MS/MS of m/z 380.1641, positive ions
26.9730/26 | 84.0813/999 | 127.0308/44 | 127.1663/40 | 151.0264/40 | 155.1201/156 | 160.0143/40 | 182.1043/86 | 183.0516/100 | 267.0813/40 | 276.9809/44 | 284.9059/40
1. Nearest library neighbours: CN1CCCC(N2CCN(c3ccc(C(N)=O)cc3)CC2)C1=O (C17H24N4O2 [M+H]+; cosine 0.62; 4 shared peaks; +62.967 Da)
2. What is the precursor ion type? [M+H]+
3. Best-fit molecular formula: C18H25N3O4S
4. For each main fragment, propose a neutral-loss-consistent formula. 267.0813 C12H15N2O3S+, 182.1043 C9H14N2O2+, 84.0813 C5H10N+
5. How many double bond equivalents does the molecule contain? 8
6. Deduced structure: CCS(=O)(=O)c1cccc(CNC(=O)NC2CCN(C3CCC3)C2=O)c1
7. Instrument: Bruker timsTOF Pro 2
8. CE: 40 eV
9. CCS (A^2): 254.9
